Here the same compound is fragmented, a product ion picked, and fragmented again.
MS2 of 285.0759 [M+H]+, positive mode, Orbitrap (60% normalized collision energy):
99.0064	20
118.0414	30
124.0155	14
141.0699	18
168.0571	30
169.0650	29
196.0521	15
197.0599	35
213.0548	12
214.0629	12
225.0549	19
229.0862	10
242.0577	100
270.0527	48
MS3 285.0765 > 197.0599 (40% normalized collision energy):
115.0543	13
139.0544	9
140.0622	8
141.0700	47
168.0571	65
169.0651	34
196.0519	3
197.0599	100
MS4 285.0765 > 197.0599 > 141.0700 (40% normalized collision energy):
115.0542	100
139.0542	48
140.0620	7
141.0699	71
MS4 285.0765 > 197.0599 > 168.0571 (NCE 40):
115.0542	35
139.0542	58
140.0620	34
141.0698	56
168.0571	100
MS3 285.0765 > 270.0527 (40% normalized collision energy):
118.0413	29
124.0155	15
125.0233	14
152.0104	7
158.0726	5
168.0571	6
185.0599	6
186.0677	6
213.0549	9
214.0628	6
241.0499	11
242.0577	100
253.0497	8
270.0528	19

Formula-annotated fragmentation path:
C16H13O5+ -(CH3)-> C15H10O5+
Formula	C16H12O5
Class	Phenylpropanoids and polyketides > Isoflavonoids > Isoflav-2-enes
Np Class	Shikimates and Phenylpropanoids; Isoflavonoids; Isoflavones
Smiles	COc1cc2c(=O)c(-c3ccc(O)cc3)coc2cc1O
Name	Glycitein
